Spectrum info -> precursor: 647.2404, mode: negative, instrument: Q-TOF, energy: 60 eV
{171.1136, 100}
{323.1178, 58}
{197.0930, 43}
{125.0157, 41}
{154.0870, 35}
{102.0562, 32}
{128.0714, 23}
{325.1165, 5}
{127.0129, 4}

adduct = [2M-H]-
neutral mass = 324.1241
formula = C16H21ClN2O3
precursor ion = C32H41Cl2N4O6-
groups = carboxylic acid, amide, tertiary amine, benzene ring, aryl chloride
smiles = CCN(CC(=O)O)C1CC(NC(=O)Cc2ccccc2Cl)C1
name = 2-({3-[2-(2-chlorophenyl)acetamido]cyclobutyl}(ethyl)amino)acetic acid
